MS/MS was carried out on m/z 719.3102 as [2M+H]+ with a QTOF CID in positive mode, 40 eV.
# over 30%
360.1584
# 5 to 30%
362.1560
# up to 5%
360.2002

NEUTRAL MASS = 359.1513
FORMULA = C18H22ClN5O
FRAGMENTS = 360.1584 C18H23ClN5O+
